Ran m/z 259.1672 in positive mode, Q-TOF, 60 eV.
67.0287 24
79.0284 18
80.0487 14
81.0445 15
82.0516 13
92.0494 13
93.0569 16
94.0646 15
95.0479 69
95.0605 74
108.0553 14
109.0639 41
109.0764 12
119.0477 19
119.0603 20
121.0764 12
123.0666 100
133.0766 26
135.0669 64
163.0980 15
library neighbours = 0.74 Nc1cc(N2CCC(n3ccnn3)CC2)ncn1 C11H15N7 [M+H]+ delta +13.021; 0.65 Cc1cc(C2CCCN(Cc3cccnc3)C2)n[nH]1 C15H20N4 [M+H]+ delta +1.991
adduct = [M+H]+
candidate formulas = C15H21F3 (+1.5 ppm), C13H18N6 (+2.4 ppm), C12H22F4O (-2.9 ppm), C7H20F2N6O2 (-6.4 ppm), C17H22O2 (-8.0 ppm); 8 CHNOPSFCl formulas within 10 ppm
formula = C13H18N6
precursor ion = C13H19N6+
smiles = C1C(c2ccnn2C)CCCN1c1cc(N)ncn1
